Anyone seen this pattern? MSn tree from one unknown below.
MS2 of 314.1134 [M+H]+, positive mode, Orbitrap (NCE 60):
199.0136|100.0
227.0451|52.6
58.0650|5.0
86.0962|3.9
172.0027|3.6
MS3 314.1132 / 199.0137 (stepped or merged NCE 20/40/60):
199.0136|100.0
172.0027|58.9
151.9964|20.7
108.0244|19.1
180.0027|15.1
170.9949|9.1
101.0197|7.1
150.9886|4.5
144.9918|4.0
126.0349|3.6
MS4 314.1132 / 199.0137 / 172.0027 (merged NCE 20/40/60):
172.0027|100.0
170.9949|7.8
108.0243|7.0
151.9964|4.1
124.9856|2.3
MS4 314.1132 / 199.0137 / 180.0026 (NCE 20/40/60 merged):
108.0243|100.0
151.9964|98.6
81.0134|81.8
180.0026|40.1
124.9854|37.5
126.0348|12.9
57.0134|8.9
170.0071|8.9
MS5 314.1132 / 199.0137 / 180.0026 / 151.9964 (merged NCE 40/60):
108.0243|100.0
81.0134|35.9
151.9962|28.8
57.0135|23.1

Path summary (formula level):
C14H18F2N3OS+, minus C6H13NO gives C8H5F2N2S+, minus CHN gives C7H4F2NS+
Question: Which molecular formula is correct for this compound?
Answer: C14H17F2N3OS
Question: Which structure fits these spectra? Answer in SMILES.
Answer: CC(=O)N(CCCN(C)C)c1nc2c(F)cc(F)cc2s1
